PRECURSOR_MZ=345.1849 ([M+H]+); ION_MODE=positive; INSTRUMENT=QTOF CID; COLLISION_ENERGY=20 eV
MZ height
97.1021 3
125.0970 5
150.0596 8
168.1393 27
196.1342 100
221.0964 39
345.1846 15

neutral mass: 344.1770
formula: C16H28N2O4S
fragments: 196.1342 C11H18NO2+; 168.1393 C10H18NO+; 150.0596 C5H12NO2S+
groups: amide; sulfone
smiles: CC(NC(=O)CC1CCCCC1)C(=O)NCC1CCS(=O)(=O)C1
